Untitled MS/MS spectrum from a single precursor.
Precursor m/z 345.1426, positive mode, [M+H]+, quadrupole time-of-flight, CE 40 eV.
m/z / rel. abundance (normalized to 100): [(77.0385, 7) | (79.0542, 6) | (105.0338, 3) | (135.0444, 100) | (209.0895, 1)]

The [M+H]+ assignment implies a neutral mass of 345.1426 - 1.0073 = 344.1353 Da.
Formula: C16H19F3N2O3, +1.6 ppm, RDBE 7 (one of 69 candidates at 10 ppm).
The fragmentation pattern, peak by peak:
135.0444 C8H7O2+, loss of C8H13F3N2O
79.0542 C6H7+, loss of C10H13F3N2O3
77.0385 C6H5+, loss of C10H15F3N2O3; phenyl
Likely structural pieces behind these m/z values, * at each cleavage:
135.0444 *Cc1cccc2c1OCO2
The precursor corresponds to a C16H19F3N2O3 species with structure CCN(Cc1cccc2c1OCO2)C1CCN(CC(F)(F)F)C1=O.
